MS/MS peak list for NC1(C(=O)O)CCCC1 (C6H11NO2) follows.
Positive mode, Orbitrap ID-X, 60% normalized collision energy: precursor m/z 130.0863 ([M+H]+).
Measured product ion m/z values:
- large (> 30 %): 67.0540 [C5H7+]; 84.0806 [C5H10N+]
- medium (5–30 %): 41.0385 [C3H5+]; 42.0338 [C2H4N+]; 56.0494 [C3H6N+]; 65.0384 [C5H5+]
